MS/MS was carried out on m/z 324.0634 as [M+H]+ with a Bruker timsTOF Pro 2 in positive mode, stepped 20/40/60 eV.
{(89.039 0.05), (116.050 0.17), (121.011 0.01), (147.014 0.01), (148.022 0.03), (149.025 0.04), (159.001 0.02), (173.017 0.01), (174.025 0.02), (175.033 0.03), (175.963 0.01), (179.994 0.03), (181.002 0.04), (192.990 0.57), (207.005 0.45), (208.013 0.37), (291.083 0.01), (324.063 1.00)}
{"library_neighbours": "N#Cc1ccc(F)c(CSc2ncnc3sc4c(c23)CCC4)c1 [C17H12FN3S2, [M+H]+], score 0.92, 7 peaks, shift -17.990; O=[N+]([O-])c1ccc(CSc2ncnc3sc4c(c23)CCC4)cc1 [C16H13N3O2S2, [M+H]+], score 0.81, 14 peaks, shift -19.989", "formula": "C17H13N3S2", "smiles": "N#Cc1ccc(CSc2ncnc3sc4c(c23)CCC4)cc1"}
